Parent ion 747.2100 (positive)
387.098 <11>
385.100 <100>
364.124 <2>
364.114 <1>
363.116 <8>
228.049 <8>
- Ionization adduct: [2M+Na]+
- Formula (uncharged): C18H19FN2O3S
- Annotate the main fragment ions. 228.049 C10H11FNO2S+
- Top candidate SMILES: CN(C(=O)C1CCCN1S(=O)(=O)c1ccc(F)cc1)c1ccccc1
- MS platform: Bruker timsTOF Pro 2
- CE: 20/40/60 eV combined
- Collision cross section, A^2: 270.9
